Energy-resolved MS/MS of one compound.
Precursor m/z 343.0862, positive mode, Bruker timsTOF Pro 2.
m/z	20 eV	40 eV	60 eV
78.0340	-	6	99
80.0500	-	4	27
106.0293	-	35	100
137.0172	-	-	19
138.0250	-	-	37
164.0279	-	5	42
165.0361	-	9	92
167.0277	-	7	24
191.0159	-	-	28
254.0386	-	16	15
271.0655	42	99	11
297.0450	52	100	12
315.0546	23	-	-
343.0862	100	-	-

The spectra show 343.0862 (C16H15N4O3S+) as the strongest signal at low energy, with 106.0293 (C6H4NO+) taking its place at high energy.
PRECURSOR_TYPE: [M+H]+. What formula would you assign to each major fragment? 315.0546 C14H11N4O3S+; 297.0450 C14H9N4O2S+; 271.0655 C13H11N4OS+; 254.0386 C13H8N3OS+; 167.0277 C7H7N2OS+; 164.0279 C7H6N3S+; 106.0293 C6H4NO+; 80.0500 C5H6N+. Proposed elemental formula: C16H14N4O3S. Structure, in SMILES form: s1c(NC(=O)OCC)nc2ccc(NC(=O)c3cccnc3)cc12.
